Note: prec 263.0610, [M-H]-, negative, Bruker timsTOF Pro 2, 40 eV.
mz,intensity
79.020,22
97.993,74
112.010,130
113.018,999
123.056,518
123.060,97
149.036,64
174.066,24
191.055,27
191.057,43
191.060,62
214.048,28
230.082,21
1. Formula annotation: C11H12N4O2S
2. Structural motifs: amide; thiazole
3. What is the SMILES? c1(NC(=O)c2c(C)c(C)n[nH]c2=O)ncc(C)s1
4. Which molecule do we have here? 5,6-dimethyl-N-(5-methyl-1,3-thiazol-2-yl)-3-oxo-2,3-dihydropyridazine-4-carboxamide
